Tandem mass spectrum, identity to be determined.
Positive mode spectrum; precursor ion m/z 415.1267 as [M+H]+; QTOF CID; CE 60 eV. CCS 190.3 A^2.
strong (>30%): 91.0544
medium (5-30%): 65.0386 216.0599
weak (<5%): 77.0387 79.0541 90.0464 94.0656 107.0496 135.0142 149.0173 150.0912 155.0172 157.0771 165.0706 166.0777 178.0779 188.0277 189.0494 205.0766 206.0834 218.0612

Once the [M+H]+ adduct is accounted for, M = 415.1267 - 1.0073 = 414.1194 Da.
formula_candidates=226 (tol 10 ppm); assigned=C20H22N4O2S2; error=+2.4 ppm; rdbe=12
Subformula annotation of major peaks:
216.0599 C11H10N3S+, loss of C9H13NO2S
91.0544 C7H7+, loss of C13H16N4O2S2; benzyl/tropylium
Structure: CN(C)S(=O)(=O)c1cccc(CSc2nc(C3CC3)n(-c3ccccc3)n2)c1 (C20H22N4O2S2).
